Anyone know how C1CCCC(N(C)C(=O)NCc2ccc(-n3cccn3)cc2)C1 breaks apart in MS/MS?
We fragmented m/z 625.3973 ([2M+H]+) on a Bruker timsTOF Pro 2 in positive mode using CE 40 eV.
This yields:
<mzs>83.086 114.129 140.108 145.077 157.077 169.134 200.082 231.125 313.203</mzs>
<intensities>4 11 15 42 23 7 2 8 100</intensities>
<annotation>"C6H11+" "C7H16N+" "C8H14NO+" "C9H9N2+" "C10H9N2+" "C9H17N2O+" "C11H10N3O+" "C12H15N4O+" "C18H25N4O+"</annotation>
Ion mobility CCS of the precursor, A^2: 248.8
